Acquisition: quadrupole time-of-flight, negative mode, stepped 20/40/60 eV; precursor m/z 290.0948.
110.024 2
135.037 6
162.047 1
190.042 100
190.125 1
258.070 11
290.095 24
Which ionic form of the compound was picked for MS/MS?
[M-H]-
Q: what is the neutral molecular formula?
C14H14FN3O3
Fragmentation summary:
258.070 C13H9FN3O2-; 190.042 C9H5FN3O-; 135.037 C7H4FN2-
Output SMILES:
COC(=O)C1(C(=O)NCc2nc3cc(F)ccc3[nH]2)CC1
